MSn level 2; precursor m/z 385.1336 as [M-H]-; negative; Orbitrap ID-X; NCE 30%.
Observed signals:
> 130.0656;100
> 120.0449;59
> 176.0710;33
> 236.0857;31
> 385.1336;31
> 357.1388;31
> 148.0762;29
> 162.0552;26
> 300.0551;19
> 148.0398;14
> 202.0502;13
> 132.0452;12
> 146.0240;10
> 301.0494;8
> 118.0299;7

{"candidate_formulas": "C19H22N4O3S (-1.0 ppm), C12H22N10OS2 (-2.8 ppm), C13H24ClF5N2O3 (+3.4 ppm); 57 CHNOPSFCl formulas within 5 ppm", "formula": "C19H22N4O3S", "groups": "amide; lactam; benzene ring; piperidine; thiazole", "smiles": "CC1Oc2ccccc2N(CC(=O)NC2CCN(c3nccs3)CC2)C1=O"}
